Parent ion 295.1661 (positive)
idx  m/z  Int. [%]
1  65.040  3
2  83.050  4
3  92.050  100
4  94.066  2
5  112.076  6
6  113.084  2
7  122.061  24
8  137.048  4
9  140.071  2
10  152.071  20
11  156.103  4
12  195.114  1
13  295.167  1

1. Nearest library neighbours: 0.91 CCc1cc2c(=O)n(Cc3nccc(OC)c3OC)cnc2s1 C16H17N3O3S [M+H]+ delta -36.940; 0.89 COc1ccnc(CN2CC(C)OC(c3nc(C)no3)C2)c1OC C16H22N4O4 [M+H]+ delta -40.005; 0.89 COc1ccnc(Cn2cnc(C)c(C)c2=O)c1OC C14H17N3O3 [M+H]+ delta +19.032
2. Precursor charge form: [M+H]+
3. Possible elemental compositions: C8H19F5N6 (-1.1 ppm), C15H22N2O4 (+2.9 ppm), C10H20F2N6O2 (-9.4 ppm), C14H25F2O2P (+9.5 ppm); 22 CHNOPSFCl formulas within 10 ppm
4. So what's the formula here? C15H22N2O4
5. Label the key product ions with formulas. 156.103 C8H14NO2+, 152.071 C8H10NO2+, 137.048 C7H7NO2+, 122.061 C7H8NO+, 112.076 C6H10NO+, 92.050 C6H6N+, 83.050 C5H7O+, 65.040 C5H5+
6. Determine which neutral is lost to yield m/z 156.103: C7H9NO2
7. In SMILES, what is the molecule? C(c1nccc(OC)c1OC)N1CCOCC12CCOC2
8. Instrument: Bruker timsTOF Pro 2
9. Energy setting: 40 eV
10. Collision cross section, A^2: 166.7
